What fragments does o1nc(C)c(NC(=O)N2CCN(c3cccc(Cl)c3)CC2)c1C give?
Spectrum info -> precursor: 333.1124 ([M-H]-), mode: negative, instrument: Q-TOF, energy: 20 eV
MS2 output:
98.0255:385 111.0563:39[C5H7N2O-] 126.0120:34[C6H5ClN-] 138.0436:499 152.0269:71[C8H7ClN-] 165.0679:25 193.0535:21[C10H10ClN2-] 195.0701:999[C10H12ClN2-] 237.0789:22 248.0603:34 250.0762:159 289.1229:28[C15H18ClN4-] 291.1030:107[C14H16ClN4O-] 292.0877:309[C14H15ClN3O2-] 333.1137:412[C16H18ClN4O2-]
